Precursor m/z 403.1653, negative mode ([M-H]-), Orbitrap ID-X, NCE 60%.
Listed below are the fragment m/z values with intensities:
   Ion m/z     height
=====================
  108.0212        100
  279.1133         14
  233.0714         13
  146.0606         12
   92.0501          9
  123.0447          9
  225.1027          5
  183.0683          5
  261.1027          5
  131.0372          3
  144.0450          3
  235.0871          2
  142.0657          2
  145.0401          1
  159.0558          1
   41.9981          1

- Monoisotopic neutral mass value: 404.1736
- PRECURSOR_FORMULA: C24H23N2O4-
- Major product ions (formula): 279.1133 C17H15N2O2-; 261.1027 C17H13N2O-; 233.0714 C15H9N2O-; 225.1027 C14H13N2O-; 146.0606 C9H8NO-; 123.0447 C7H7O2-; 108.0212 C6H4O2-; 92.0501 C6H6N-
- Which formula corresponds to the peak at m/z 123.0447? C7H7O2-
- What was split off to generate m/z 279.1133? C7H8O2
- Top-ranked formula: C24H24N2O4
- Unsaturation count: 14
- Functional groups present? amide; methoxy; benzene ring
- Molecular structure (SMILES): COc1ccc(OC(C)C(=O)Nc2ccccc2C(=O)NCc2ccccc2)cc1
